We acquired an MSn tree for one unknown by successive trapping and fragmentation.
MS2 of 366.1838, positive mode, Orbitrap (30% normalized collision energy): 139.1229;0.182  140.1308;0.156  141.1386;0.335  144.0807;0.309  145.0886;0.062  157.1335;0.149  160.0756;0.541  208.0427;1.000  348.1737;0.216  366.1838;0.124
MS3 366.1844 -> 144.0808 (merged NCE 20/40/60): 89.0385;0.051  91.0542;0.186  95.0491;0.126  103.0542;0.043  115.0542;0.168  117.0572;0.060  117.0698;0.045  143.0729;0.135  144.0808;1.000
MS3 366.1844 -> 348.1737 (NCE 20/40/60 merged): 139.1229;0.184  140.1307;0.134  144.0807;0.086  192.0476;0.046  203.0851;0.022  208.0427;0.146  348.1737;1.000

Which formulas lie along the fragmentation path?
C18H28N3O3S+ -(C8H18N2O3S)-> C10H10N+
C18H28N3O3S+ -(H2O)-> C18H26N3O2S+
adduct	[M+H]+
formula	C18H27N3O3S
smiles	Cc1c(S(=O)(=O)N2CCN(CC(C)(C)O)CC2)c2ccccc2n1C
